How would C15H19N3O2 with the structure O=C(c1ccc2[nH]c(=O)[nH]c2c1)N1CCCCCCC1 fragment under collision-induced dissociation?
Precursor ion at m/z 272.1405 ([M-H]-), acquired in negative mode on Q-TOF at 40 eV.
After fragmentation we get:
132.033 <62>  133.040 <17>  145.040 <3>  146.048 <8>  158.036 <3>  160.028 <6>  188.046 <12>  202.063 <15>  230.096 <2>  244.108 <2>  272.141 <100>
CCS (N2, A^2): 172.2
